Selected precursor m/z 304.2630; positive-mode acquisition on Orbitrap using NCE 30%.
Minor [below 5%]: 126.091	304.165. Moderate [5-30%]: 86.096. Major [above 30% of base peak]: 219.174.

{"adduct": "[M+H]+", "formula": "C20H33NO", "precursor_ion": "C20H34NO+", "groups": "phenol; tertiary amine; benzene ring; piperidine", "smiles": "CC(C)(C)c1cc(CN2CCCCC2)cc(C(C)(C)C)c1O"}
